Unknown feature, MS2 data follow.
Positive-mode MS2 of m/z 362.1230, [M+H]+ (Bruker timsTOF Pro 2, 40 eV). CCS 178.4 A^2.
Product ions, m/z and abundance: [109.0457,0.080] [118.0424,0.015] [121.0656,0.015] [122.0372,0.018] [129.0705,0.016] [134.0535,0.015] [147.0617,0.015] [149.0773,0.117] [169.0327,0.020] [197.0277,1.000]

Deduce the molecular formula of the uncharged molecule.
C19H20FNO3S
Which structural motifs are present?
amide; benzene ring; pyrrolidine; aryl fluoride
Elucidated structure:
Cc1ccc(C(=O)N2CCCC2c2cccc(F)c2)cc1S(C)(=O)=O
Proper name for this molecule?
2-(3-fluorophenyl)-1-(3-methanesulfonyl-4-methylbenzoyl)pyrrolidine
